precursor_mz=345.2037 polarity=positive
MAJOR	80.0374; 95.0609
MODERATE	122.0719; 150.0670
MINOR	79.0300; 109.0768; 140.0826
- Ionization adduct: [M+H]+
- Give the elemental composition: C17H24N6O2
- Major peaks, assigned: 150.0670 C7H8N3O+, 122.0719 C6H8N3+, 95.0609 C5H7N2+, 80.0374 C4H4N2+
- Name: 5-(dimethylamino)-N-{1-[5-(propan-2-yl)-1,2,4-oxadiazol-3-yl]cyclopentyl}pyrazine-2-carboxamide
- Write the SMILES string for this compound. CC(C)c1nc(C2(NC(=O)c3cnc(N(C)C)cn3)CCCC2)no1
- Instrument: Bruker timsTOF Pro 2
- CE: 60 eV
- Collision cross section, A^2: 186.6
